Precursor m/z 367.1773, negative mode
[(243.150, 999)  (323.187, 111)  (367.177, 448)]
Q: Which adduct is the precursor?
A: [M-H]-
Q: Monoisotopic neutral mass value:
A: 368.1848
Q: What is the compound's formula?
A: C20H24N4O3
Q: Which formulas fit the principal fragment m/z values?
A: 323.187 C19H23N4O-, 243.150 C15H19N2O-
Q: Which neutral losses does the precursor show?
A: CO2 (carbon dioxide) to 323.187
Q: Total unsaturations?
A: 11
Q: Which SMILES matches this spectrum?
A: O=C(O)Cn1ccc(NC(=O)C2CN(Cc3ccccc3)CC23CCC3)n1
Q: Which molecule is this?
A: 2-(3-{6-benzyl-6-azaspiro[3.4]octane-8-amido}-1H-pyrazol-1-yl)acetic acid
Q: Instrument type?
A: Bruker timsTOF Pro 2
Q: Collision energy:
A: 20 eV
Q: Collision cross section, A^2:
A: 209.2
